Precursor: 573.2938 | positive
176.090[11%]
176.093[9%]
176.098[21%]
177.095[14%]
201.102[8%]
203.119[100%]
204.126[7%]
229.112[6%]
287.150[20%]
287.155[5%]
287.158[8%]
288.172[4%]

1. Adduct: [2M+H]+
2. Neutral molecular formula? C15H18N4O2
3. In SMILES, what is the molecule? CC(=O)N1CCc2cc(NC(C)c3nc(C)no3)ccc21
4. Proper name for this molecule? 1-(5-{[1-(3-methyl-1,2,4-oxadiazol-5-yl)ethyl]amino}-2,3-dihydro-1H-indol-1-yl)ethan-1-one
5. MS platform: Bruker timsTOF Pro 2
6. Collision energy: 40 eV
7. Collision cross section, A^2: 238.4
